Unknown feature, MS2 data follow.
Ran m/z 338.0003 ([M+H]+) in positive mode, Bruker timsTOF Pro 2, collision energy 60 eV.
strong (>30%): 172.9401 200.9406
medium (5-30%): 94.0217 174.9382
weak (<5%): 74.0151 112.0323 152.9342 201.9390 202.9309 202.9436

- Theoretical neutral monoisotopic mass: 336.9925
- Best-matching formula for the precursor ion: C12H12BrF3NO2+
- Major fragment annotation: 172.9401 C6H3BrF+, 94.0217 C6H3F+
- Suggest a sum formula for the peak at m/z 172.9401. C6H3BrF+
- Product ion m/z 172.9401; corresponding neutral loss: C6H9F2NO2
- Best-fit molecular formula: C12H11BrF3NO2
- Count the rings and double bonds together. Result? 6
- What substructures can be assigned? amide; alcohol; benzene ring; pyrrolidine; aryl fluoride; aryl bromide
- Translate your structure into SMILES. O=C(c1cc(F)ccc1Br)N1CCC(O)(C(F)F)C1
